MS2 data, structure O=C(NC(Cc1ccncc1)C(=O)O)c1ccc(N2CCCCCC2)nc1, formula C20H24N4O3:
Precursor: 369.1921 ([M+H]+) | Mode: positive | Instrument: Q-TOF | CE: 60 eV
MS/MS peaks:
m/z	RA
78.0409	22
93.0581	24
94.0667	38
95.0611	36
98.0961	53
104.0502	563
106.0275	21
106.0661	87
107.0608	62
122.0615	30
138.0665	41
147.0923	23
150.0562	999
176.1304	47
203.1181	588
220.1466	30
CCS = 198.0
